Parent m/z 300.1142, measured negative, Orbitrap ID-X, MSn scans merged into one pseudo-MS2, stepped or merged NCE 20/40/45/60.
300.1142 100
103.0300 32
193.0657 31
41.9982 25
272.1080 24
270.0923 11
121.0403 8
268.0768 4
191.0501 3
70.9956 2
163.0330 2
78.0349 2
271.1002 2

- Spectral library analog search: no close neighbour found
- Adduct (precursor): [M-H]-
- Candidate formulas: C19H15N3O (-0.1 ppm), C11H17ClFN7 (-1.1 ppm), C11H25ClNO4P (+1.7 ppm), C11H19N5O3S (+2.0 ppm), C9H21F2N5S2 (+2.8 ppm); 18 CHNOPSFCl formulas within 5 ppm
- Molecular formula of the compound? C19H15N3O
- Lost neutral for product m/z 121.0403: C13H9N
- Key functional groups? amide, benzene ring, pyridine
- Structure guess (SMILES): O=C(NN=Cc1ccc2c3c(cccc13)CC2)c1cccnc1
